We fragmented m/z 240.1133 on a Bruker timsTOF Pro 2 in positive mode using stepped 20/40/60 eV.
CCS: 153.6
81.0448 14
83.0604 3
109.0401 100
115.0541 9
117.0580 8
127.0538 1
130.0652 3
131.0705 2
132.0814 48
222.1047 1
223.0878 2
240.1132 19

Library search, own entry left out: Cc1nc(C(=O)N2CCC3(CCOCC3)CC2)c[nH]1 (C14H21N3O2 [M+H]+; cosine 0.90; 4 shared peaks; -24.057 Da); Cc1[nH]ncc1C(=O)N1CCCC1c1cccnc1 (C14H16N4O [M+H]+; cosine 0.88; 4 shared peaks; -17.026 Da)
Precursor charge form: [M+H-NH3]+
Molecular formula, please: C14H16N4O
Structure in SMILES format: Cc1nc(C(=O)NC2Cc3ccccc3C2N)c[nH]1
